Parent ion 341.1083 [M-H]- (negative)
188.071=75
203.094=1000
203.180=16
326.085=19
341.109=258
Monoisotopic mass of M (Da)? 342.1150
Assigned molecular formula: C17H18N4O2S
Identify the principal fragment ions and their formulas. 203.094 C10H11N4O-
SMILES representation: COc1ccc(-c2nc(CNC(=O)Cc3ccc(C)s3)n[nH]2)cc1
Instrument: Bruker timsTOF Pro 2
CE: 20 eV
CCS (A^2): 192.9
